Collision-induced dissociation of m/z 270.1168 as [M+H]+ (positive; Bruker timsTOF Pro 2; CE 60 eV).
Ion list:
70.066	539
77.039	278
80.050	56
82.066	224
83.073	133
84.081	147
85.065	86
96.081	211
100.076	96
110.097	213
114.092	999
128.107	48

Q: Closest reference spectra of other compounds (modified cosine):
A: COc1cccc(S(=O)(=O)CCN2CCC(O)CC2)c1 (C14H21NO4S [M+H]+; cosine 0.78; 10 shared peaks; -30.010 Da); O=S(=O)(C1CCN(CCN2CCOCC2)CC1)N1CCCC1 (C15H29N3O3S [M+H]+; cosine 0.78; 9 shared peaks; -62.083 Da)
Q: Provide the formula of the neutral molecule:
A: C13H19NO3S
Q: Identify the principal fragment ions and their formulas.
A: 114.092 C6H12NO+; 110.097 C7H12N+; 96.081 C6H10N+; 84.081 C5H10N+; 83.073 C5H9N+; 82.066 C5H8N+; 77.039 C6H5+; 70.066 C4H8N+
Q: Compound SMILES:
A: O=S(=O)(CCN1CCCC1CO)c1ccccc1
Q: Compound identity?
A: {1-[2-(benzenesulfonyl)ethyl]pyrrolidin-2-yl}methanol
